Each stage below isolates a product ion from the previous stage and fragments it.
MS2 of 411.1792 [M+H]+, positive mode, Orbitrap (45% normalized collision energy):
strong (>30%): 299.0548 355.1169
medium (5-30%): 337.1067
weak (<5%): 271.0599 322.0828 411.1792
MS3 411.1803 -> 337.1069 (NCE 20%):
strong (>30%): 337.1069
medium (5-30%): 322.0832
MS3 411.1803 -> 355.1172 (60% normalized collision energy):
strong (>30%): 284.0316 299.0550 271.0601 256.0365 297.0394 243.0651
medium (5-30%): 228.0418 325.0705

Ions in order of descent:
C24H27O6+ -(C4H10O)-> C20H17O5+
C24H27O6+ -(C4H8)-> C20H19O6+
1. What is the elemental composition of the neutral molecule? C24H26O6
2. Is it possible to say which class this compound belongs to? Benzopyrans
3. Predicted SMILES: O(C)c1c(O)cc2oc3cc4c(c(O)c3c(=O)c2c1CC=C(C)C)CCC(C)(C)O4
4. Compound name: 3-isomangostin
